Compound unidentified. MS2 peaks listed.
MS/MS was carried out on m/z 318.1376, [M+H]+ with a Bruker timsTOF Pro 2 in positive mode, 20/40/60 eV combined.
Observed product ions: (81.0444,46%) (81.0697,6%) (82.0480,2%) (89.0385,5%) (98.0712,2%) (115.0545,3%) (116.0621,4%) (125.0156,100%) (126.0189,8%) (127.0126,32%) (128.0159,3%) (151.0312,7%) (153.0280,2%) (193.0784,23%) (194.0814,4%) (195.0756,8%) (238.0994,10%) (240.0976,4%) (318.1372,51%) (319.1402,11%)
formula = C17H20ClN3O
smiles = c1ccc(Cl)cc1C1(C(=O)NCc2c[nH]cn2)CCCCC1
name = 1-(3-chlorophenyl)-N-[(1H-imidazol-4-yl)methyl]cyclohexane-1-carboxamide
